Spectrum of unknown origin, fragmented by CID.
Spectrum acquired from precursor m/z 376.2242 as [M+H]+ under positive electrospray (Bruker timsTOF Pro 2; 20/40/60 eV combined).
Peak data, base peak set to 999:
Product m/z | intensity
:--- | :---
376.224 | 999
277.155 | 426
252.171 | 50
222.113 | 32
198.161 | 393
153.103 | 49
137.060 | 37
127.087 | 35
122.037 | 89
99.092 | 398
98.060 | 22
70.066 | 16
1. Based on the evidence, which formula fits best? C20H29N3O4
2. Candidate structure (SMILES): c1cccc(OCCC(=O)N2CCN(CC(=O)N3CCCC3)CC2)c1OC
